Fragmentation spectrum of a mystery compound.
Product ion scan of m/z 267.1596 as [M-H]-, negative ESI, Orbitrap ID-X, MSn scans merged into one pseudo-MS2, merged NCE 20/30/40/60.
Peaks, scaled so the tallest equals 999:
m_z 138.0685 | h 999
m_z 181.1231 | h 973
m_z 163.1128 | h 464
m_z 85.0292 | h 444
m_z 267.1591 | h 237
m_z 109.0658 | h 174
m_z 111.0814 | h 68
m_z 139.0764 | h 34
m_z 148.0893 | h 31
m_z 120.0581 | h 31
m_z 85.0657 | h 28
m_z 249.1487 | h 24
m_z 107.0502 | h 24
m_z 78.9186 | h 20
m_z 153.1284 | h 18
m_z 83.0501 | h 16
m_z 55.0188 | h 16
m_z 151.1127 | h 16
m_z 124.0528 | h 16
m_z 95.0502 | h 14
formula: C15H24O4
smiles: CC(C)C(=O)C1(C(C)CC(=O)O)CCC(C)C(=O)C1
name: Acoric acid
reported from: Solanum lycopersicum
